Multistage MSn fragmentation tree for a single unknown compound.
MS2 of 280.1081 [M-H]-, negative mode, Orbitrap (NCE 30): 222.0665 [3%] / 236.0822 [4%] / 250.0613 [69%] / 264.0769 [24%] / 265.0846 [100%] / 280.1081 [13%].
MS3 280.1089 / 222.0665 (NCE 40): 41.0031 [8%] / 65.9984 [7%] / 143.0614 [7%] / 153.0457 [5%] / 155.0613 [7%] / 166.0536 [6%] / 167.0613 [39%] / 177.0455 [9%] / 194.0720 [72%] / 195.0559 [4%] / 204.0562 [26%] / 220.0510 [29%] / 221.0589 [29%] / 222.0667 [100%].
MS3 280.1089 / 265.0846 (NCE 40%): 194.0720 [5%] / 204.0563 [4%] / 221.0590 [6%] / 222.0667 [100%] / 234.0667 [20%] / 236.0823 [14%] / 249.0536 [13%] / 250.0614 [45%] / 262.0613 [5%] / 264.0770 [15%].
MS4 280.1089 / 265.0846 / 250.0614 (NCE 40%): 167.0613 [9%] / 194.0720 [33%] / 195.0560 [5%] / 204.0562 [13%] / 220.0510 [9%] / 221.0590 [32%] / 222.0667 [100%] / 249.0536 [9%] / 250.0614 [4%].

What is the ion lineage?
C16H14N3O2-, minus C3H6O gives C13H8N3O-
C16H14N3O2-, minus CH3 gives C15H11N3O2-, minus CH3 gives C14H8N3O2-
- Formula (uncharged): C16H15N3O2
- Translate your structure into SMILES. n1cnc2cc(OC)c(OC)cc2c1Nc1ccccc1
